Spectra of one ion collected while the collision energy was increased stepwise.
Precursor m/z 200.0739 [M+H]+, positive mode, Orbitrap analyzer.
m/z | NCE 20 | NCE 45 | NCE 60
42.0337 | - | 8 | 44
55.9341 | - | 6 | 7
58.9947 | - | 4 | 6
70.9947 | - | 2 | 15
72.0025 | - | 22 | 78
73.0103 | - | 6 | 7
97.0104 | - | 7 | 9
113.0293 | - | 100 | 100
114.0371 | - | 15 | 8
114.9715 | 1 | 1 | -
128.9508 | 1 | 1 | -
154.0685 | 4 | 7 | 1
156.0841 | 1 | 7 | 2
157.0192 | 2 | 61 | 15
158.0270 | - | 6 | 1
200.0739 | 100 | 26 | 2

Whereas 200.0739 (C9H14NO2S+) is the most intense fragment under gentle conditions, 113.0293 (C5H7NS+) prevails under harsh ones.
Determine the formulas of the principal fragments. 157.0192 C6H7NO2S+, 114.0371 C5H8NS+, 113.0293 C5H7NS+. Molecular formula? C9H13NO2S. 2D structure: Cc1nc(CC(C)C)c(C(=O)O)s1.
